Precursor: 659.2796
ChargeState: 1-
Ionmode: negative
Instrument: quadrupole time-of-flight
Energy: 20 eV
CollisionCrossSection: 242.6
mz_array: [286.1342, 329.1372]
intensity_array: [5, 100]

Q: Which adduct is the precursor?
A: [2M-H]-
Q: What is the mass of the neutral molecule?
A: 330.1440
Q: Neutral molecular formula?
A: C15H18N6O3
Q: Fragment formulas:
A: 329.1372 C15H17N6O3-
